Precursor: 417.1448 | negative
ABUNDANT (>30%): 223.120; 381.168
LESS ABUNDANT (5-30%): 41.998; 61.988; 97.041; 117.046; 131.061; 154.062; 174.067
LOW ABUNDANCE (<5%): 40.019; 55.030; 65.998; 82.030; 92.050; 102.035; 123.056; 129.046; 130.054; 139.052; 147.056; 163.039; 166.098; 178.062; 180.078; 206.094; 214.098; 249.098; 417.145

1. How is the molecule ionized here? [M+Cl]-
2. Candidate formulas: C19H22N6O3 (+0.2 ppm), C13H27ClF4N4O2 (-1.2 ppm), C16H23FN6O4 (-2.8 ppm), C14H22F4N6O2 (+3.6 ppm); 41 CHNOPSFCl formulas within 5 ppm
3. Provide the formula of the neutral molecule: C19H22N6O3
4. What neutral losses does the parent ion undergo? ClH (hydrogen chloride) to 381.168
5. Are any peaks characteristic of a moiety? 41.998 = cyanate
6. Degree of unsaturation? 12
7. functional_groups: amide; benzene ring; pyrrolidine; imidazole; pyrimidine
8. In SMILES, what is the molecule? Cn1c(N2CCC(NC(=O)Cn3cnc4ccccc43)C2)cc(=O)n(C)c1=O
9. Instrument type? Orbitrap ID-X, MSn scans merged into one pseudo-MS2
10. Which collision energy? stepped or merged NCE 20/30/40/60
